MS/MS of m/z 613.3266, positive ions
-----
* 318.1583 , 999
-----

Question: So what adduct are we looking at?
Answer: [2M+Na]+
Question: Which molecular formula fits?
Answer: C18H21N3O
Question: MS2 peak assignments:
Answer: 318.1583 C18H21N3NaO+
Question: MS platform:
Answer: Bruker timsTOF Pro 2
Question: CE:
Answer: 40 eV
Question: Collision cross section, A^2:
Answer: 248.8
